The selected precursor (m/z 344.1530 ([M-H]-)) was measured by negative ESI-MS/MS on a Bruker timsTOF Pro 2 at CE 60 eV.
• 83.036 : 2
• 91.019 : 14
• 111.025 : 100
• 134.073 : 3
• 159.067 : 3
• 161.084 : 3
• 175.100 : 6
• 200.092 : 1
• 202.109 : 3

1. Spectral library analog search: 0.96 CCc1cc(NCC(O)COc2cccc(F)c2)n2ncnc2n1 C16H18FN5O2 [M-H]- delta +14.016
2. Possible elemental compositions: C17H20FN5O2 (+0.5 ppm), C14H29F2NO2S2 (-1.5 ppm), C12H18F3N9 (-10.0 ppm); 47 CHNOPSFCl formulas within 10 ppm
3. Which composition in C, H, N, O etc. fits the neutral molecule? C17H20FN5O2
4. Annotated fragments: 202.109 C10H12N5-, 161.084 C8H9N4-, 159.067 C8H7N4-, 111.025 C6H4FO-, 91.019 C6H3O-
5. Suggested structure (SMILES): c12ncnn1c(NCC(O)COc1cccc(F)c1)cc(C(C)C)n2
